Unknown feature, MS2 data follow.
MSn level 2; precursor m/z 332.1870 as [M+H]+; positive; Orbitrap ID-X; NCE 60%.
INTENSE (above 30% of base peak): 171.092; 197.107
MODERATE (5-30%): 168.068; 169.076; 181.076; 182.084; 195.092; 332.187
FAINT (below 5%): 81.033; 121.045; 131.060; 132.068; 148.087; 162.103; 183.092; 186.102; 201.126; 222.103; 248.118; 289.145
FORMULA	C20H21N5
SMILES	c1cnc2nc(C3CCN(c4ccnc(C5CC5)n4)CC3)ccc2c1
NAME	2-[1-(2-cyclopropylpyrimidin-4-yl)piperidin-4-yl]-1,8-naphthyridine
